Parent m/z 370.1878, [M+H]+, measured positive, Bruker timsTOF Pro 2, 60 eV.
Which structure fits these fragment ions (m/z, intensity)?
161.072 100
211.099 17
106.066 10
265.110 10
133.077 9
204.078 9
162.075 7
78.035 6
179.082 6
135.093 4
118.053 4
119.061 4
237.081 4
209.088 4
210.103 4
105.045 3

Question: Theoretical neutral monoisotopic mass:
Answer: 369.1801
Question: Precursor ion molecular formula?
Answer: C19H24N5O3+
Question: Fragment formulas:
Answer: 265.110 C15H13N4O+, 211.099 C12H11N4+, 161.072 C9H9N2O+, 133.077 C8H9N2+, 106.066 C7H8N+
Question: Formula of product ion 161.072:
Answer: C9H9N2O+
Question: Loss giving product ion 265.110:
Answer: C4H11NO2
Question: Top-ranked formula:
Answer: C19H23N5O3
Question: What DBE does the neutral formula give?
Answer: 11
Question: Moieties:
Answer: amide, pyridine, morpholine, pyrazole
Question: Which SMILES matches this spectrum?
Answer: O=C(NCC1CCn2ncc(C(=O)N3CCOCC3)c2C1)c1ccccn1
